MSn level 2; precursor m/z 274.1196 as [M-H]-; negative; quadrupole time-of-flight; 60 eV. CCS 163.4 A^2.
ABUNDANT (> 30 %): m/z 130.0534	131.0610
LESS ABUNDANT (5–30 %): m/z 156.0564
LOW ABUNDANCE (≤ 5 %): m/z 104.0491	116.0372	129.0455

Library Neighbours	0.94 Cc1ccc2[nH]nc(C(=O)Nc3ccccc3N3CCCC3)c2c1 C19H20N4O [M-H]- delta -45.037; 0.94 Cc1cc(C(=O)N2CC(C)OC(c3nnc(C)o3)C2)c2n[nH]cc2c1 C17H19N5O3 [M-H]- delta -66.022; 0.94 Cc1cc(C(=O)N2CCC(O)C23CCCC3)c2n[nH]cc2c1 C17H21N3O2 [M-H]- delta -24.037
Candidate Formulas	C14H17N3O3 (-0.4 ppm), C8H18N7O2P (+3.3 ppm), C14H20ClF2N (+6.0 ppm), C8H19F2N3O5 (-8.7 ppm), C12H14FN7 (-9.4 ppm); 17 CHNOPSFCl formulas within 10 ppm
Formula	C14H17N3O3
Smiles	Cc1cc(C(=O)N2CC(O)CC2CO)c2n[nH]cc2c1
